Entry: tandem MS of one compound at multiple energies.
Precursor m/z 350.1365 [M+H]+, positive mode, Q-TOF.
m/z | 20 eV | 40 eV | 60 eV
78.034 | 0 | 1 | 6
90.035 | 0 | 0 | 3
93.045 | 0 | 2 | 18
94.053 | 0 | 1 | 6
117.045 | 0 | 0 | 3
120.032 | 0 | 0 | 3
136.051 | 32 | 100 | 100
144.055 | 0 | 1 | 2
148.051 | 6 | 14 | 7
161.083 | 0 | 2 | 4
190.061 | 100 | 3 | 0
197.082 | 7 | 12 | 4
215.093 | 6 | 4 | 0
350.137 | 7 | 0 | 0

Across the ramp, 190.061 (C9H8N3O2+) is the base peak at the low end and 136.051 (C6H6N3O+) at the high end.
FRAGMENTS	197.082 C11H9N4+, 190.061 C9H8N3O2+, 148.051 C7H6N3O+, 136.051 C6H6N3O+
FORMULA	C17H15N7O2
SMILES	O=C(CCn1nc2ccccn2c1=O)Nc1ccc(-n2nccn2)cc1
NAME	3-{3-oxo-2H,3H-[1,2,4]triazolo[4,3-a]pyridin-2-yl}-N-[4-(2H-1,2,3-triazol-2-yl)phenyl]propanamide
